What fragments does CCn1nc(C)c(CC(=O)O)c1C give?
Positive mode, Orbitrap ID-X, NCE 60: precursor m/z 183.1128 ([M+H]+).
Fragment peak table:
(109.0755, 100) C6H9N2+|(68.0491, 27)|(42.0336, 9)|(137.1069, 8) C8H13N2+|(82.0647, 5)|(69.0569, 3)
